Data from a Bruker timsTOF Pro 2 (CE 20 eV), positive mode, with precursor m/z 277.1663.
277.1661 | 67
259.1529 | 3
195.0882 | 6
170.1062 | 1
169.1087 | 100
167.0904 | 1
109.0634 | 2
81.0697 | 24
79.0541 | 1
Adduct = [M+H]+
Neutral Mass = 276.1586
Formula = C14H20N4O2
Fragments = 259.1529 C14H19N4O+, 195.0882 C8H11N4O2+, 169.1087 C7H13N4O+, 81.0697 C6H9+
Rdbe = 7
Smiles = C1(c2nc(=O)[nH][nH]2)CCN(C(=O)C2CC3CC3C2)CC1
